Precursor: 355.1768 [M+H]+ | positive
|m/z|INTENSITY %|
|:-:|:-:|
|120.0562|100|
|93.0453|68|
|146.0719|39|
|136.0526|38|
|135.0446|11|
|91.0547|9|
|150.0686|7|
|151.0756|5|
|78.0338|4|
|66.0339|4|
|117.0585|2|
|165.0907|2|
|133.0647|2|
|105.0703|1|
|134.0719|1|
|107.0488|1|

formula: C19H22N4O3
fragments: 151.0756 C9H11O2+, 146.0719 C8H8N3+, 135.0446 C8H7O2+, 120.0562 C6H6N3+, 91.0547 C7H7+, 78.0338 C5H4N+, 66.0339 C4H4N+
smiles: COc1cccc(CCC(=O)NC(C)c2nnc3ccccn23)c1OC
instrument: Bruker timsTOF Pro 2
collision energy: 60 eV
ccs: 172.5
